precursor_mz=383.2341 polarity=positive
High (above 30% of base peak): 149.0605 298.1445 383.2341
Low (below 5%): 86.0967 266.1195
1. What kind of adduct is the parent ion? [M+H]+
2. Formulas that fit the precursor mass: C23H30N2O3 (+3.1 ppm), C21H32F2N2S (+3.7 ppm), C16H35FN4OS2 (+8.3 ppm); 45 CHNOPSFCl formulas within 10 ppm
3. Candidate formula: C23H30N2O3
4. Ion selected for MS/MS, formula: C23H31N2O3+
5. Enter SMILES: c1c(COC)cccc1C(=O)NCC(c1ccccc1OC)N1CCCCC1
6. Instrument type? Bruker timsTOF Pro 2
7. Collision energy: 20 eV
8. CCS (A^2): 198.2
